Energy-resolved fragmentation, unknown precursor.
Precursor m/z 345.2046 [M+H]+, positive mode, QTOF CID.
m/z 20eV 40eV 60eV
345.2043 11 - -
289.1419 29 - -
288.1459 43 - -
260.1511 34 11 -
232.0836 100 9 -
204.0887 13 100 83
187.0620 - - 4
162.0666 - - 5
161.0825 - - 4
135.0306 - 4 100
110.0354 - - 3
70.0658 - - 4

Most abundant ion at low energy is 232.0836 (C10H10N5O2+); at high energy it is 135.0306 (C5H3N4O+).
FORMULA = C17H24N6O2
SMILES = CC(C)(C)n1ncc2c(=O)[nH]c(N3CCCC3C(=O)NC3CC3)nc21
